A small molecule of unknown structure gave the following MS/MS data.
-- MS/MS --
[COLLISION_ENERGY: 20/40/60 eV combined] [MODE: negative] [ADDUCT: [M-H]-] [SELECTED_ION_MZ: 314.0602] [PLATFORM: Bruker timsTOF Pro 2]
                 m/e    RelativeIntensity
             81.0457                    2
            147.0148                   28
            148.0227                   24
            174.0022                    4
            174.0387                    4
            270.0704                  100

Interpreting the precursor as [M-H]- gives M = 314.0602 + 1.0073, i.e. 315.0675 Da.
formula_candidates=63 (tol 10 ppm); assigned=C15H13N3O3S; error=-0.9 ppm; rdbe=11
Fragment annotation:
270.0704 C14H12N3OS-, loss of carbon dioxide (CO2)
174.0022 C9H4NOS-, loss of C6H8N2O2
148.0227 C8H6NS-, loss of C7H6N2O3
147.0148 C8H5NS-, loss of C7H7N2O3
It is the C15H13N3O3S compound drawn as c1cc(NC(=O)c2cnn(C)c2C)cc2cc(C(=O)O)sc12.
